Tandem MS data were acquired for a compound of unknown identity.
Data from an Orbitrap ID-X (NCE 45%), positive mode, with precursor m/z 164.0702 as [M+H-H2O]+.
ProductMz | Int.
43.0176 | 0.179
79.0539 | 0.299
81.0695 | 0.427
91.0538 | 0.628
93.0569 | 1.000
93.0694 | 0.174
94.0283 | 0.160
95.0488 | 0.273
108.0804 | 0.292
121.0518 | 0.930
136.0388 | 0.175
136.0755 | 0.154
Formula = C9H11NO3
Smiles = c1cc(C(C)C)[nH]c(=O)c1C(=O)O
